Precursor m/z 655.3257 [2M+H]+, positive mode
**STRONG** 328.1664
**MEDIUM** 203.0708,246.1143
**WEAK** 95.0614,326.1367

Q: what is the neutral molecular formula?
C18H21N3O3
Which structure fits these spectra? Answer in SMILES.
CCOc1ccc2c(c1)C=C(C(=O)N(C)Cc1cnn(C)c1)CO2
Instrument:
Bruker timsTOF Pro 2
Energy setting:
20 eV
Collision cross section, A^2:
254.6
